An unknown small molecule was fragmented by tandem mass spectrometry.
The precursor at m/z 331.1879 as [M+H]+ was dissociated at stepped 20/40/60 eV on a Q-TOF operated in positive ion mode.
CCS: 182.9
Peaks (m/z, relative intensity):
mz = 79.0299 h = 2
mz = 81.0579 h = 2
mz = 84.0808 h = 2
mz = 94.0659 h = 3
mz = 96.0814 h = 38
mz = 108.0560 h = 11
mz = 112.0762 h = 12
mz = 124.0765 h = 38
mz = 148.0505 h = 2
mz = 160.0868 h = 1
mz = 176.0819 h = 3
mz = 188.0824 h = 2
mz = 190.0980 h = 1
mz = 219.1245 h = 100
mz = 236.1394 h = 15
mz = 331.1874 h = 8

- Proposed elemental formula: C16H22N6O2
- Which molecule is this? 1-[(3-propyl-1,2,4-oxadiazol-5-yl)methyl]-N-(pyrimidin-2-yl)piperidine-4-carboxamide
- Best-matching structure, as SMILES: c1(CN2CCC(C(=O)Nc3ncccn3)CC2)nc(CCC)no1
